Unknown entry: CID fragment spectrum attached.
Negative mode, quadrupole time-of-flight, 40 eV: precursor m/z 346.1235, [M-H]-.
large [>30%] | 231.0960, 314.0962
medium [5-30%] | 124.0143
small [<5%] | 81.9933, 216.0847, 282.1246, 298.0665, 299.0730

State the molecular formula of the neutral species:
C17H21N3O3S
Canonical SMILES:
COC(=O)NCC(=O)Nc1nc(-c2ccc(C(C)(C)C)cc2)cs1
